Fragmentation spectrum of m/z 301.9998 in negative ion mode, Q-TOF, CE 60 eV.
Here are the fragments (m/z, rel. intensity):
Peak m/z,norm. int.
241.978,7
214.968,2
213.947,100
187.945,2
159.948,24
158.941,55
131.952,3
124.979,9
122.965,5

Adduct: [M-H]-
Formula: C12H11Cl2NO4
Groups: carboxylic acid; amide; methoxy; benzene ring; aryl chloride
Smiles: COc1c(Cl)cc(C(=O)NC2(C(=O)O)CC2)cc1Cl
